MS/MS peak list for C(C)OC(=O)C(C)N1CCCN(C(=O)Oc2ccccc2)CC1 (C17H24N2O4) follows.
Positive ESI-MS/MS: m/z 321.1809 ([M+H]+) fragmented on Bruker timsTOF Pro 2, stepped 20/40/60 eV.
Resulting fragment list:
77.039;32
171.114;26
190.087;68
199.108;100
199.145;45
227.140;54
247.145;69
321.182;89
